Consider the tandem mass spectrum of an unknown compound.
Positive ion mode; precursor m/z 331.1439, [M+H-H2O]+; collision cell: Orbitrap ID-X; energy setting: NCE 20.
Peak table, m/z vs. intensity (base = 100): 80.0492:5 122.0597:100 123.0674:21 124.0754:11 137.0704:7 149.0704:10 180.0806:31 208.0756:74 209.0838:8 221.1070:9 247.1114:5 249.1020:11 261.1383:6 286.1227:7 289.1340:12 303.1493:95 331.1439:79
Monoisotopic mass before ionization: 348.1474
What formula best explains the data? C21H20N2O3
Structure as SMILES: CC(=NNC(=O)C(O)(c1ccccc1)c1ccccc1)c1ccc(C)o1
